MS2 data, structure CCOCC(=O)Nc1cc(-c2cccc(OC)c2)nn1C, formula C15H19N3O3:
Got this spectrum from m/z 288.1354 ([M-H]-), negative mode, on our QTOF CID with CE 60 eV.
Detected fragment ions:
117.0355(120);118.0300(387);
128.0379(39);156.0321(200);
157.0651(54);159.0560(44);
171.0437(1000);185.0590(56);
186.0664(354) "C10H8N3O-";199.0390(813);
200.0366(24);214.0619(287) "C11H8N3O2-"
